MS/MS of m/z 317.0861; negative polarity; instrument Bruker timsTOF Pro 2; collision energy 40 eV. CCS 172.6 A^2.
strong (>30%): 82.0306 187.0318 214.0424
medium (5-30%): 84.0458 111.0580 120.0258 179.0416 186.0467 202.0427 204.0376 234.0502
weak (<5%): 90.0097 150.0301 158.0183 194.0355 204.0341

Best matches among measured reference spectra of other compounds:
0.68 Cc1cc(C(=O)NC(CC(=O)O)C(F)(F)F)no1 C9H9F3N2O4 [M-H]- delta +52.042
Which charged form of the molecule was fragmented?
[M-H]-
Give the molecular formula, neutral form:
C15H12F2N4O2
Interpreted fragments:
214.0424 C11H5FN3O-; 187.0318 C10H4FN2O-; 186.0467 C10H5FN3-
Identify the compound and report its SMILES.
Cc1cc(CNC(=O)c2c[nH]nc2-c2c(F)cccc2F)no1
Identity:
3-(2,6-difluorophenyl)-N-[(5-methyl-1,2-oxazol-3-yl)methyl]-1H-pyrazole-4-carboxamide
